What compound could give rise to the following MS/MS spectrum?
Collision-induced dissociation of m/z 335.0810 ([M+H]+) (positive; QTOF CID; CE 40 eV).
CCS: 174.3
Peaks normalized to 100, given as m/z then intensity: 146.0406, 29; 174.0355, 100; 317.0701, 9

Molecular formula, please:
C17H10F4N2O
Structure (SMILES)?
O=C(Nc1ccc(C(F)(F)F)cc1)c1cc(F)cc2cccnc12
